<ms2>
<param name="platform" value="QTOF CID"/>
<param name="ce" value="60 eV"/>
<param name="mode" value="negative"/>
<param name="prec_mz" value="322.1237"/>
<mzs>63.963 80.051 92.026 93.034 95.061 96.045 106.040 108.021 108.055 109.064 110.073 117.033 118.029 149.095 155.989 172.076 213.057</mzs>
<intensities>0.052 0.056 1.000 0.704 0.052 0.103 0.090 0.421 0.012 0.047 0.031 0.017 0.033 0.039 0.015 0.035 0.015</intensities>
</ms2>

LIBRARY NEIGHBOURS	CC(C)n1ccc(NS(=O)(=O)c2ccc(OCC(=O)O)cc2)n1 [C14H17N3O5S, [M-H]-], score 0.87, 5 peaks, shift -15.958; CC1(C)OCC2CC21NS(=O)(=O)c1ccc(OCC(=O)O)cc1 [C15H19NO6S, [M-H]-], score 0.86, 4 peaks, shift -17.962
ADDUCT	[M-H]-
FORMULA	C15H21N3O3S
PRECURSOR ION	C15H20N3O3S-
RDBE	7
SMILES	N(c1[nH]nc(C)c1C)S(=O)(=O)c1ccc(OCC(C)C)cc1
